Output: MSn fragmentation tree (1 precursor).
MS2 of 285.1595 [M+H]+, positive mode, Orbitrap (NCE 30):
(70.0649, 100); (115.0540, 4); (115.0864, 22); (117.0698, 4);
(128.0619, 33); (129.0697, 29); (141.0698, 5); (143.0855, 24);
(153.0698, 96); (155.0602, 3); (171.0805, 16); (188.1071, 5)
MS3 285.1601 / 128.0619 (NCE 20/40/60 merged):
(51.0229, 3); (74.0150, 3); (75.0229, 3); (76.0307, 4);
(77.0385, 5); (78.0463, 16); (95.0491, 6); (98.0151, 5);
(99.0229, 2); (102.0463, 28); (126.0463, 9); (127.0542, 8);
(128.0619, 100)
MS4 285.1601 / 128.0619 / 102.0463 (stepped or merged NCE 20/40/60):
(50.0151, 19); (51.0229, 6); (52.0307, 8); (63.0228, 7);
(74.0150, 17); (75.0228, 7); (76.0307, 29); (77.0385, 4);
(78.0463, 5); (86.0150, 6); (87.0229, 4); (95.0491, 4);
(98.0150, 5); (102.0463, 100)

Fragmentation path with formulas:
C17H21N2O2+, minus C7H13N2O2 gives C10H8+, minus C2H2 gives C8H6+
FORMULA	C17H20N2O2
SMILES	C#CCOC1Cc2ccccc2C1NC(=O)C1CCCN1
